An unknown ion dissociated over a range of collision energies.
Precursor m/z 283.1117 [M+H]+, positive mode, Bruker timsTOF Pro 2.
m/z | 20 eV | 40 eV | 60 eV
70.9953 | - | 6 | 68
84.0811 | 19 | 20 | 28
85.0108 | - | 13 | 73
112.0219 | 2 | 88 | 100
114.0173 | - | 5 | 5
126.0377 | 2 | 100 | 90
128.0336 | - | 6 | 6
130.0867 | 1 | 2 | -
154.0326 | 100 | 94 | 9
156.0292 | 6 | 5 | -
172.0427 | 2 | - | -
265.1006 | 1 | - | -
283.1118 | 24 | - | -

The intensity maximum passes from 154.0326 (C7H8NOS+) at low energy to 112.0219 (C5H6NS+) at high energy.
Fragments: 154.0326 C7H8NOS+, 126.0377 C6H8NS+, 112.0219 C5H6NS+, 84.0811 C5H10N+
Formula: C13H18N2O3S
Name: 2-methyl-1-[3-(2-methyl-1,3-thiazol-4-yl)propanoyl]pyrrolidine-2-carboxylic acid
Smiles: Cc1nc(CCC(=O)N2CCCC2(C)C(=O)O)cs1
